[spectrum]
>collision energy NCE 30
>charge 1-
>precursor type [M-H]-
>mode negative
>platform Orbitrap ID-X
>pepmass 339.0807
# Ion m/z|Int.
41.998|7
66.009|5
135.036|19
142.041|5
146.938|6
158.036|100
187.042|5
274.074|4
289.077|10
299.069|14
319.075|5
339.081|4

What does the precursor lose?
FH (hydrogen fluoride) to 319.075
Molecular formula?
C16H10F2N6O
What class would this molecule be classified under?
Benzene and substituted derivatives / Aniline and substituted anilines
Can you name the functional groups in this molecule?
aniline nitrogen; benzene ring; aryl fluoride
What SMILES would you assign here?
Fc1ccccc1Nc1nc2nonc2nc1Nc1ccccc1F
